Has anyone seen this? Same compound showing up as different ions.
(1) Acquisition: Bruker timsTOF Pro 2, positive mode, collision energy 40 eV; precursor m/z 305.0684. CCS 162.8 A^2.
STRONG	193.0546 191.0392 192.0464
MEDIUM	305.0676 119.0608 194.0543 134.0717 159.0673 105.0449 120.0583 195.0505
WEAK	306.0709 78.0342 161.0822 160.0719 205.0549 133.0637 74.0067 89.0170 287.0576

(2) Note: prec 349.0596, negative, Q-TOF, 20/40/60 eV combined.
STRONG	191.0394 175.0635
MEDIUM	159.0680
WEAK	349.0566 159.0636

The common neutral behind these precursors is 304.0611 from 305.0684 as [M+H]+; 304.0614 from 349.0596 as [M+HCOO]-.
1. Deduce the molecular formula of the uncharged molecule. C11H11F3N4OS
2. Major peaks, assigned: from the [M+H]+ precursor, 193.0546 C8H9N4S+, 161.0822 C8H9N4+, 78.0342 C5H4N+
3. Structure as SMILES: Cn1c(SCC(O)C(F)(F)F)nnc1-c1cccnc1
